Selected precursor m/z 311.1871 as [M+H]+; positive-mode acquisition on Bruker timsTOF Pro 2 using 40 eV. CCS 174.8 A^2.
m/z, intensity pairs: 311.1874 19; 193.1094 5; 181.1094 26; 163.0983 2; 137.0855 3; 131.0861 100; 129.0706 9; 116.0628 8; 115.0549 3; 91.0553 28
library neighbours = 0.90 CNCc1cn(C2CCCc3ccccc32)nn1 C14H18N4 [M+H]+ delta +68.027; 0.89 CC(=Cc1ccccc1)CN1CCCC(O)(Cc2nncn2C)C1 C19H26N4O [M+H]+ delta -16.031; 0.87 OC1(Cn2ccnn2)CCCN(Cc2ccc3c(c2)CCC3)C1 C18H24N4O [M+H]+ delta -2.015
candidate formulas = C18H22N4O (+1.5 ppm), C16H27N2O2P (-3.8 ppm), C17H27ClN2O (-4.4 ppm), C15H28F2O2S (+6.5 ppm); 23 CHNOPSFCl formulas within 10 ppm
formula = C18H22N4O
diagnostic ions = 91.0553 = benzyl/tropylium
smiles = c1ccc2c(c1)CCC2CNc1cc(N2CCOCC2)ncn1
